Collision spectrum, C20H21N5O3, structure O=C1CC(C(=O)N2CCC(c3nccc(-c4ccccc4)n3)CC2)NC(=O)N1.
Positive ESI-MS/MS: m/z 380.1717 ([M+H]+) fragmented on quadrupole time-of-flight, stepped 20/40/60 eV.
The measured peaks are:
194.0847/0.18 [C13H10N2+] 195.0921/0.21 [C13H11N2+] 208.0999/0.16 [C14H12N2+] 223.1237/0.74 [C15H15N2+] 238.1347/0.29 [C15H16N3+] 320.1400/1.00 [C19H18N3O2+] 363.1458/0.67 [C20H19N4O3+] 380.1723/0.75 [C20H22N5O3+]
Collision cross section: 189.4
